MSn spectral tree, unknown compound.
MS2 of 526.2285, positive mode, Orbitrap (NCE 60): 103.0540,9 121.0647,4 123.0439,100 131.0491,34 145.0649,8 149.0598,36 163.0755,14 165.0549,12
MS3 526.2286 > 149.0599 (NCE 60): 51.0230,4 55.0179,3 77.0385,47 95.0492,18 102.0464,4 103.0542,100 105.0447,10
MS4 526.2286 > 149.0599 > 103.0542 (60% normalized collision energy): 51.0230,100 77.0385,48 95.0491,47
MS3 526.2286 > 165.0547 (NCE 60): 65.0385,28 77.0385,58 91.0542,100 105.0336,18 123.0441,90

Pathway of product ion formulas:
C25H36NO11+ -(C16H27NO9)-> C9H9O2+ -(CH2O2)-> C8H7+
C25H36NO11+ -(C16H27NO8)-> C9H9O3+
Question: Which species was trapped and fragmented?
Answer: [M+NH4]+
Question: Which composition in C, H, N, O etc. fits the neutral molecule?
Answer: C25H32O11
Question: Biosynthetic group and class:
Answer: Shikimates and Phenylpropanoids / Diarylheptanoids
Question: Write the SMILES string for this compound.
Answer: O=C(CCc1ccc(O)c(O)c1)CC(CCc1ccc(O)c(O)c1)OC1OC(CO)C(O)C(O)C1O
Question: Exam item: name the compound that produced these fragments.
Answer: Hirsutanonol5-O-glucoside
